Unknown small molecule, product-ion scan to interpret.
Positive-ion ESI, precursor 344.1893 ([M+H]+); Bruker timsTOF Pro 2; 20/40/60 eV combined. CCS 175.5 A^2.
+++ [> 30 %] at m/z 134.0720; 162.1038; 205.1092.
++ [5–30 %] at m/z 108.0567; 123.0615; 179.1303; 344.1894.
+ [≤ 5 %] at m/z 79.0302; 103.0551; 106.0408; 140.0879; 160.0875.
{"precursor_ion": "C18H23FN5O+", "formula": "C18H22FN5O", "rdbe": "10", "smiles": "O=C(NCCc1ccccc1F)NC1CCCN(c2ncccn2)C1"}
